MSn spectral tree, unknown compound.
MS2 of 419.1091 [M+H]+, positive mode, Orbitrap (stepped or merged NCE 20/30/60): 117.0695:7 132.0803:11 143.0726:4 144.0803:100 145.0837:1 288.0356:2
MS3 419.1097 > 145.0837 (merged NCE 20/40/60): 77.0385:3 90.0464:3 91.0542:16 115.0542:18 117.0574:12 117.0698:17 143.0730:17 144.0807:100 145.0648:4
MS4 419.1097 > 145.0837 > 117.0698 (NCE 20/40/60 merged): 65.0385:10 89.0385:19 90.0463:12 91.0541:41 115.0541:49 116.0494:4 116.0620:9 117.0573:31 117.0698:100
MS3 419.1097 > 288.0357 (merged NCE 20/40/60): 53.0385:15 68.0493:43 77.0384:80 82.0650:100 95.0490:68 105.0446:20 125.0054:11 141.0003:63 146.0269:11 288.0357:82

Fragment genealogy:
C20H23N2O4S2+ -(C9H9N)-> C11H14NO4S2+
1. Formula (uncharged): C20H22N2O4S2
2. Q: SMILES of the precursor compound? O=S1(=O)CC(NCCc2c[nH]c3ccccc23)C(S(=O)(=O)c2ccccc2)C1
